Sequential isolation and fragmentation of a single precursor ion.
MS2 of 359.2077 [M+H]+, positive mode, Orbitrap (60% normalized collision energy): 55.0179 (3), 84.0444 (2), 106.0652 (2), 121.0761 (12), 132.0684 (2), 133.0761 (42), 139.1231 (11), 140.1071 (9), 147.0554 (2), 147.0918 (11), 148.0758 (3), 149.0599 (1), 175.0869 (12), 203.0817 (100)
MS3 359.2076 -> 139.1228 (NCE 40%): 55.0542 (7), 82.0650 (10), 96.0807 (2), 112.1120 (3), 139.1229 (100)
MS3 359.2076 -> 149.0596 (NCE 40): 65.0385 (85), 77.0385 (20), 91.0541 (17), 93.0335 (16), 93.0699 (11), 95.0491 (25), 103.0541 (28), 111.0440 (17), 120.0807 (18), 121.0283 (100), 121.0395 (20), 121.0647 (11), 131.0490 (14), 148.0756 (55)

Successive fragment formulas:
C19H27N4O3+ -(C11H12N2O3)-> C8H15N2+
State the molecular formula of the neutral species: C19H26N4O3
Structure, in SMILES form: CC(CNC(=O)c1ccc2c(c1)NC(=O)CCN2C)N1CCCCC1=O
